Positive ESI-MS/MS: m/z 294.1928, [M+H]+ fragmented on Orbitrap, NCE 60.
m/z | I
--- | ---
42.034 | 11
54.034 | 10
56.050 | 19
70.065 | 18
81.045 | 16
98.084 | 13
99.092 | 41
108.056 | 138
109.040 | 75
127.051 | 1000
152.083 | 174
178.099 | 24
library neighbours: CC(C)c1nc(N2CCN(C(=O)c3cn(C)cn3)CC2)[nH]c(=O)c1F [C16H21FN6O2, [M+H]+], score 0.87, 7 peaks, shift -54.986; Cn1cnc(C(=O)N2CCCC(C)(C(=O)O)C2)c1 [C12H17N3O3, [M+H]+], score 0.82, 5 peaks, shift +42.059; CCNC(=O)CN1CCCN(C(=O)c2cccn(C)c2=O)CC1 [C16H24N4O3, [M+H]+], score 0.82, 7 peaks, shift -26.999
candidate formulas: C14H23N5O2 (+1.2 ppm), C11H24FN5O3 (-2.7 ppm), C14H31NOS2 (+2.8 ppm); 5 CHNOPSFCl formulas within 5 ppm
formula: C14H23N5O2
smiles: CC(C)NC(=O)CN1CCN(C(=O)c2cn(C)cn2)CC1
